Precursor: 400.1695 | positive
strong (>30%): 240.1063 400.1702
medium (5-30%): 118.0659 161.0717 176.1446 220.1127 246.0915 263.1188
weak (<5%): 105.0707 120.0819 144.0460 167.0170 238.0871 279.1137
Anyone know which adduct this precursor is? [M+H]+
Molecular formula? C21H25N3O3S
Ion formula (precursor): C21H26N3O3S+
Label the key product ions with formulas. 263.1188 C17H15N2O+; 246.0915 C17H12NO+; 240.1063 C12H18NO2S+; 161.0717 C9H9N2O+; 118.0659 C8H8N+
Total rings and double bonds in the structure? 11
What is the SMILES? CCN(CC)S(=O)(=O)c1ccc(C(C)NC(=O)c2cc3ccccc3[nH]2)cc1
Instrument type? Bruker timsTOF Pro 2
CE: 20 eV
CCS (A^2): 201.7
